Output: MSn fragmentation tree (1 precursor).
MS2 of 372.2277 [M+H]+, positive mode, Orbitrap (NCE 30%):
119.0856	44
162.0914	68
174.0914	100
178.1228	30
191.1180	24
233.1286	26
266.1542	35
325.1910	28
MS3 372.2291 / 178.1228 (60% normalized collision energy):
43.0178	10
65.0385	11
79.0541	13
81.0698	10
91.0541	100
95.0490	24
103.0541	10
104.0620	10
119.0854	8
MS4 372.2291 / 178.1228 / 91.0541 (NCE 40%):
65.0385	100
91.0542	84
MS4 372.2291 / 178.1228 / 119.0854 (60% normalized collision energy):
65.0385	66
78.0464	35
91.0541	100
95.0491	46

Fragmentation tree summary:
C21H30N3O3+, minus C10H14N2O2 gives C11H16NO+, minus C4H9NO gives C7H7+
C21H30N3O3+, minus C10H14N2O2 gives C11H16NO+, minus C2H5NO gives C9H11+
1. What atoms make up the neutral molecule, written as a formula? C21H29N3O3
2. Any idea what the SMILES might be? CC(=O)NCC12CC(C(=O)NCCc3ccccc3)(C1)C1(CCNCC1)O2
